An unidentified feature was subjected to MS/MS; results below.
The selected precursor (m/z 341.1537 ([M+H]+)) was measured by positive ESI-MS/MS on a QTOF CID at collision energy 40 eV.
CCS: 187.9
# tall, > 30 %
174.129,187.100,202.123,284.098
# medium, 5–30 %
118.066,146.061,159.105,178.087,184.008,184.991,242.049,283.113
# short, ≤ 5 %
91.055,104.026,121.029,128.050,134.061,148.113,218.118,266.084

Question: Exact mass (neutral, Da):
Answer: 340.1457
Question: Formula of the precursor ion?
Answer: C16H25N2O4S+
Question: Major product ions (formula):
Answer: 284.098 C13H18NO4S+; 202.123 C13H16NO+; 187.100 C12H13NO+; 184.008 C7H6NO3S+; 174.129 C12H16N+
Question: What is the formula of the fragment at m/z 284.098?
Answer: C13H18NO4S+
Question: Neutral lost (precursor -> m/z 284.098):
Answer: C3H7N
Question: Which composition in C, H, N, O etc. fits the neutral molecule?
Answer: C16H24N2O4S
Question: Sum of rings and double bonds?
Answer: 6
Question: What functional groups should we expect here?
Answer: amide, alcohol, sulfonamide, benzene ring, pyrrolidine
Question: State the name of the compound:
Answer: 4-(3,3-dimethylpyrrolidine-1-carbonyl)-N-(1-hydroxypropan-2-yl)benzene-1-sulfonamide
Question: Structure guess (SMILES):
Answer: CC(CO)NS(=O)(=O)c1ccc(C(=O)N2CCC(C)(C)C2)cc1
